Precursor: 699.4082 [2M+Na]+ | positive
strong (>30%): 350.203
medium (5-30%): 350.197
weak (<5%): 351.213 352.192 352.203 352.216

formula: C20H26N4O
precursor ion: C40H52N8NaO2+
instrument: Bruker timsTOF Pro 2
collision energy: 40 eV
ccs: 268.8
